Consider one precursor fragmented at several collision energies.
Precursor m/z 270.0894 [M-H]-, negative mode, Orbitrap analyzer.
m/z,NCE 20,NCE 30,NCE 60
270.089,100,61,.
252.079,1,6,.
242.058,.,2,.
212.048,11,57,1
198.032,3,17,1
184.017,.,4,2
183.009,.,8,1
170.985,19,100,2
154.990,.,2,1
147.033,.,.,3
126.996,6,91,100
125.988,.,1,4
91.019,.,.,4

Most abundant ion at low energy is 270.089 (C13H17ClNO3-); at high energy it is 126.996 (C6H4ClO-).
Exercise: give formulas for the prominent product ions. 212.048 C10H11ClNO2-; 198.032 C9H9ClNO2-; 126.996 C6H4ClO-. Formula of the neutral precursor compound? C13H18ClNO3. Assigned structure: CCN(CC(C)(C)O)C(=O)c1cc(Cl)ccc1O.
